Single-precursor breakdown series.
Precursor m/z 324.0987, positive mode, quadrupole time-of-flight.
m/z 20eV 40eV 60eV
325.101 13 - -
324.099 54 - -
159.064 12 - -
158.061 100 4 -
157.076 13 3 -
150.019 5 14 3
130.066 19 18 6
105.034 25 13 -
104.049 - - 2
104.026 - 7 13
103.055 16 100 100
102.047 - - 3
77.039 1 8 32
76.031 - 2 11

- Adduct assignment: [M+H]+
- What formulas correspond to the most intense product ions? 158.061 C10H8NO+; 157.076 C10H9N2+; 150.019 C7H4NO3+; 130.066 C9H8N+; 105.034 C7H5O+; 77.039 C6H5+; 76.031 C6H4+
- Anyone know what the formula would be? C17H13N3O4
- What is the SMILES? O=C(NCc1coc(-c2ccccc2)n1)c1cccc([N+](=O)[O-])c1
